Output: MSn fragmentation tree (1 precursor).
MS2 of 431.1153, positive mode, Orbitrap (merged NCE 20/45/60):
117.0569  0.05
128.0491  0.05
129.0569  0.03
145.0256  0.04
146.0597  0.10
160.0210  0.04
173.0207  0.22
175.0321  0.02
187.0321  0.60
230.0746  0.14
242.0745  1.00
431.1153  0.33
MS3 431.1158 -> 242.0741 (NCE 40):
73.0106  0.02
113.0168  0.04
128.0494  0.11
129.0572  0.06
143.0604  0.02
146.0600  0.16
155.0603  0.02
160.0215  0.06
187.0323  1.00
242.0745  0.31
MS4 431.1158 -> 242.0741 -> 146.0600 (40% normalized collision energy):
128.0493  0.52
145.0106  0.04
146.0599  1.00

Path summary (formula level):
C21H18F3N4OS+ -(C8H6F3NO)-> C13H12N3S+
{"adduct": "[M+H]+", "formula": "C21H17F3N4OS", "smiles": "CCc1nn2c(CNC(=O)c3ccc(C(F)(F)F)cc3)c(-c3ccccc3)nc2s1", "name": "N-({2-ETHYL-6-PHENYLIMIDAZO[2,1-B][1,3,4]THIADIAZOL-5-YL}METHYL)-4-(TRIFLUOROMETHYL)BENZAMIDE"}
